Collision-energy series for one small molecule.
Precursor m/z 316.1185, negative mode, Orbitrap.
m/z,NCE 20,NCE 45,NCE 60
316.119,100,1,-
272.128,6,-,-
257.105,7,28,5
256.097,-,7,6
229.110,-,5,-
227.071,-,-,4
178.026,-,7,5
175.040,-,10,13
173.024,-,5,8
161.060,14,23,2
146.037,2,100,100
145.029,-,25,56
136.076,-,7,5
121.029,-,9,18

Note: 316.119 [C17H18NO5-] is the top peak at low CE, replaced by 146.037 [C9H6O2-] once the energy is high.
- In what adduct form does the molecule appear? [M-H]-
- Assign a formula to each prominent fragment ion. 257.105 C15H15NO3-, 175.040 C10H7O3-, 161.060 C10H9O2-, 146.037 C9H6O2-, 145.029 C9H5O2-, 121.029 C7H5O2-
- Which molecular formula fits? C17H19NO5
- Annotated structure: COc1ccc2c(c1)C=C(C(=O)N1CCC(C(=O)O)CC1)CO2
